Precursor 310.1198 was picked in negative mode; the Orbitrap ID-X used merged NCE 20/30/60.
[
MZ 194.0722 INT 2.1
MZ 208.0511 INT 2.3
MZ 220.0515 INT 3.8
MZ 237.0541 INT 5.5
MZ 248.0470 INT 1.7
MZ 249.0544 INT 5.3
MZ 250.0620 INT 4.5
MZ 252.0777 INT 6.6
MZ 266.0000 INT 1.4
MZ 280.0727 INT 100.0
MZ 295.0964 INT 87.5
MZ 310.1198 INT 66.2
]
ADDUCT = [M-H]-
NEUTRAL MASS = 311.1270
CANDIDATE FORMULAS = C17H17N3O3 (+0.3 ppm), C15H19F2N3S (+1.0 ppm), C11H18N7O2P (+3.6 ppm), C12H26ClN3S2 (+4.5 ppm); 18 CHNOPSFCl formulas within 5 ppm
FORMULA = C17H17N3O3
PRECURSOR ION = C17H16N3O3-
FRAGMENTS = 295.0964 C16H13N3O3-, 280.0727 C15H10N3O3-, 252.0777 C14H10N3O2-
SMILES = COc1cc(Nc2ncnc3ccccc23)cc(OC)c1OC
